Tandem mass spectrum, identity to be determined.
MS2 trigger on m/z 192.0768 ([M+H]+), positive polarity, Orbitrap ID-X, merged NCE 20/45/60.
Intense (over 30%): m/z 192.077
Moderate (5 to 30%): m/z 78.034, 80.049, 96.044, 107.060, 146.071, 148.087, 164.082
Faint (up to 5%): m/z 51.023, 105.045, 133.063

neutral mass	191.0695
precursor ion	C9H10N3O2+
fragments	164.082 C8H10N3O+; 148.087 C8H10N3+; 146.071 C8H8N3+
neutral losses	CO (carbon monoxide) to 164.082; CO2 (carbon dioxide) to 148.087; CH2O2 (formic acid (or H2O + CO)) to 146.071
formula	C9H9N3O2
rdbe	7
groups	carboxylic acid; pyridine; pyrazole
name	1,3-dimethyl-1H-pyrazolo[3,4-b]pyridine-5-carboxylic acid
smiles	Cc1nn(C)c2ncc(C(=O)O)cc12
